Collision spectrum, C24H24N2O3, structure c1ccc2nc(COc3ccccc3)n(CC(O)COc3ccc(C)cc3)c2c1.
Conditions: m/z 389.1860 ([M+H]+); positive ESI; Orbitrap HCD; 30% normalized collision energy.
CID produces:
S 30-100%:
132.068 [C8H8N2+] 189.102 [C11H13N2O+] 295.145 [C18H19N2O2+] 389.188 [C24H25N2O3+]
M 5-30%:
133.076 [C8H9N2+] 146.084 [C9H10N2+] 147.080 [C10H11O+] 176.095 [C10H12N2O+] 279.150 [C18H19N2O+]
W 0-5%:
175.087 [C10H11N2O+]
